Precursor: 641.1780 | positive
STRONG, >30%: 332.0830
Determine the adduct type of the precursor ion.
[2M+Na]+
What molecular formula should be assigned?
C17H15N3OS
Which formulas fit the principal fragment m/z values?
332.0830 C17H15N3NaOS+
Instrument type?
Bruker timsTOF Pro 2
Energy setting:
20 eV
CCS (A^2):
231.1
